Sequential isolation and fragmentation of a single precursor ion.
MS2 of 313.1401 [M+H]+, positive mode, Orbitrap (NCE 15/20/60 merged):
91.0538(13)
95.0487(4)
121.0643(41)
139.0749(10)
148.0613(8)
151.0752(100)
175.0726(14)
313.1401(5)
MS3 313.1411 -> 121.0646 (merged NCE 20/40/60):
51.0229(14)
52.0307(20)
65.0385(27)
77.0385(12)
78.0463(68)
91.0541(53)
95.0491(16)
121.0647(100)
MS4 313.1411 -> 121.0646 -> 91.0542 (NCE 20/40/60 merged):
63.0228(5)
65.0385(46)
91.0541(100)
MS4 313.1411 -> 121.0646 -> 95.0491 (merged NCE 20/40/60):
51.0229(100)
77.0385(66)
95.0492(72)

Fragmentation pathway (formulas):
C15H17N6O2+ -(C7H8N6O)-> C8H9O+ -(CH2O)-> C7H7+
C15H17N6O2+ -(C7H8N6O)-> C8H9O+ -(C2H2)-> C6H7O+
Q: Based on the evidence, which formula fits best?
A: C15H16N6O2
Q: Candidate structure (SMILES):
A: COc1ccc(CNc2cc(-n3cncn3)ncn2)c(OC)c1
